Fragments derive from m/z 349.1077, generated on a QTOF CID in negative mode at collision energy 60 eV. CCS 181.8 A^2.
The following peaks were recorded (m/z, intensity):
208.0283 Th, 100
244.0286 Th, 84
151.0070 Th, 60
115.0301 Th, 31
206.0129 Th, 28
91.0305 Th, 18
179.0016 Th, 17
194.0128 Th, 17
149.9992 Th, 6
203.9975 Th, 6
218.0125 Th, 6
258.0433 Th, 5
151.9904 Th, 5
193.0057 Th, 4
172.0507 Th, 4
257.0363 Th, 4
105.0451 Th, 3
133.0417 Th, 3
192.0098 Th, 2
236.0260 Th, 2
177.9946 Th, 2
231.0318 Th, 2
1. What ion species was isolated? [M-H]-
2. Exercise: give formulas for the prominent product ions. 244.0286 C12H7ClN3O-, 208.0283 C9H7ClN3O-, 151.0070 C7H4ClN2-
3. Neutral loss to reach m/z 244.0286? C4H11NO2
4. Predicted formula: C16H19ClN4O3
5. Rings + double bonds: 9
6. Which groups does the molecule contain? amide; alcohol; benzene ring; pyrrolidine; pyrimidine; aryl chloride
7. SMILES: CN(C)C(=O)CC1CN(c2nc(O)c3ccc(Cl)cc3n2)CC1O
8. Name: rac-2-[(3R,4S)-1-(7-chloro-4-hydroxyquinazolin-2-yl)-4-hydroxypyrrolidin-3-yl]-N,N-dimethylacetamide
